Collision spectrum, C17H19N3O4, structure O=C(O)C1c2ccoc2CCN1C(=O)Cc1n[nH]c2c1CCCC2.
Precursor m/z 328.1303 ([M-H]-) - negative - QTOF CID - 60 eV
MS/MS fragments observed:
strong (>30%): 135.0933 [C8H11N2-] 107.0626 [C6H7N2-] 105.0718
medium (5-30%): 133.0771 [C8H9N2-] 161.0712
weak (<5%): 93.0366 [C6H5O-]
Collision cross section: 180.6
